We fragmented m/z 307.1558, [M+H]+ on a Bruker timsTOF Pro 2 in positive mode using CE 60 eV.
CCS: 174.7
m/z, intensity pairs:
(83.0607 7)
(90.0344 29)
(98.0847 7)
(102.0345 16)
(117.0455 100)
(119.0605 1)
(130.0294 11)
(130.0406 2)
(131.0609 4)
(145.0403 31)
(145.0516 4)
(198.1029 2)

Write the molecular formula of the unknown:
C18H18N4O
Functional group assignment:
amide; aniline nitrogen; benzene ring; pyrrolidine; imidazole
Q: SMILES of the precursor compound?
O=C(Nc1ccccc1N1CCCC1)c1ccc2[nH]cnc2c1
Compound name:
N-[2-(pyrrolidin-1-yl)phenyl]-1H-1,3-benzodiazole-5-carboxamide
